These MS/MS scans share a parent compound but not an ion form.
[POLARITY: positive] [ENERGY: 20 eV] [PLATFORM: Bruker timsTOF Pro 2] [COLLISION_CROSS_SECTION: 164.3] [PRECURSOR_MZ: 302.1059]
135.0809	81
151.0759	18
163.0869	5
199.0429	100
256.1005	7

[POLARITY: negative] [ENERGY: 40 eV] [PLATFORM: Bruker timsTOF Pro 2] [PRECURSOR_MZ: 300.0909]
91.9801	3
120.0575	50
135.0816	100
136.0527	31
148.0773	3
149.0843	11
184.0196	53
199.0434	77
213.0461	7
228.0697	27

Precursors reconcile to 301.0986 from 302.1059 as [M+H]+; 301.0982 from 300.0909 as [M-H]-.
Formula: C13H19NO5S
Fragments: from the [M-H]- precursor, 228.0697 C10H14NO3S-, 199.0434 C9H11O3S-, 184.0196 C8H8O3S-, 135.0816 C9H11O-, 120.0575 C8H8O-
Smiles: COc1cc(C)c(S(=O)(=O)N(C)C(C)C(=O)O)cc1C
Name: (2S)-2-(N-methyl-4-methoxy-2,5-dimethylbenzenesulfonamido)propanoic acid
